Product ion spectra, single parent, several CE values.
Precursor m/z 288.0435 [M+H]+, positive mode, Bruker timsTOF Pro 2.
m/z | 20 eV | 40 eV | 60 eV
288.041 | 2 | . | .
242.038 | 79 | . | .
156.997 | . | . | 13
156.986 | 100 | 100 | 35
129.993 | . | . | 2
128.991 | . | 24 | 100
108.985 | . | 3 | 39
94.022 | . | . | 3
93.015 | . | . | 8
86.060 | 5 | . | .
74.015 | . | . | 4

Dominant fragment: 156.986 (C7H3ClFO+) at low energy, 128.991 (C6H3ClF+) at high energy.
Exercise: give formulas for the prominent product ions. 242.038 C11H10ClFNO2+, 156.986 C7H3ClFO+, 128.991 C6H3ClF+. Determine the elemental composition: C12H11ClFNO4. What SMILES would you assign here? O=C(O)C1COCCN1C(=O)c1cc(Cl)ccc1F. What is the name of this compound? 4-(5-chloro-2-fluorobenzoyl)morpholine-3-carboxylic acid.
